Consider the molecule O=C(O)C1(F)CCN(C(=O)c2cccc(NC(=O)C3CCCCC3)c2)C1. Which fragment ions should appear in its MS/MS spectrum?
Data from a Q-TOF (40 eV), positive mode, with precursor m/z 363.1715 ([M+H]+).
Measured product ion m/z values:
83.0856 [149] C6H11+,
92.0496 [39] C6H6N+,
111.0806 [59] C7H11O+,
120.0446 [106] C7H6NO+,
174.1280 [25] C12H16N+,
202.1229 [64] C13H16NO+,
230.1183 [1000]
CCS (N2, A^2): 195.2
